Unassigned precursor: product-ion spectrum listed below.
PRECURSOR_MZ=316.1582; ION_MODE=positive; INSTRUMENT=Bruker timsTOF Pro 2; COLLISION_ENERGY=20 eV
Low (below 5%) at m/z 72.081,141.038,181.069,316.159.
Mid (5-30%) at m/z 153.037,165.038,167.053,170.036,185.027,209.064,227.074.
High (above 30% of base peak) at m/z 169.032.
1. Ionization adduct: [M+H]+
2. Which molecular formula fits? C15H25NO4S
3. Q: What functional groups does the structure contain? alcohol; sulfonamide; benzene ring
4. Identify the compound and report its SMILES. CCCOc1cc(C)c(C)cc1S(=O)(=O)NC(CC)CO
5. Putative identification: N-(1-hydroxybutan-2-yl)-4,5-dimethyl-2-propoxybenzene-1-sulfonamide
